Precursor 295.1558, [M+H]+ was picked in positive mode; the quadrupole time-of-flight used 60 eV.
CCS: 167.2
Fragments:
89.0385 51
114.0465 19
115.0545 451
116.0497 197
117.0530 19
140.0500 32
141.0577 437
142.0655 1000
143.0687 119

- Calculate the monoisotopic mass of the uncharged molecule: 294.1481
- Formula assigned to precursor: C17H19N4O+
- Label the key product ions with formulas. 142.0655 C10H8N+, 141.0577 C10H7N+, 140.0500 C10H6N+
- Assign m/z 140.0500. C10H6N+
- Which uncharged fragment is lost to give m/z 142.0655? C7H11N3O
- Chemical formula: C17H18N4O
- Double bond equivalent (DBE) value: 11
- Which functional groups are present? amide, benzene ring, pyridine, pyrazole
- Structure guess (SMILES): CCCC(=O)Nc1ccn(Cc2cccc3cccnc23)n1
- Library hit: N-{1-[(quinolin-8-yl)methyl]-1H-pyrazol-3-yl}butanamide
